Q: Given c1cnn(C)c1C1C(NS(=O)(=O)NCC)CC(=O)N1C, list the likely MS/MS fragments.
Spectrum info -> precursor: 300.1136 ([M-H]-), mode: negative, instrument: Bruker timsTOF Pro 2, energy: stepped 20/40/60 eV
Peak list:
77.9659 (3, NO2S-), 78.9740 (24, HNO2S-), 94.9926 (31, H3N2O2S-), 123.0231 (100, C2H7N2O2S-), 176.0833 (5, C9H10N3O-), 300.1145 (7, C11H18N5O3S-)
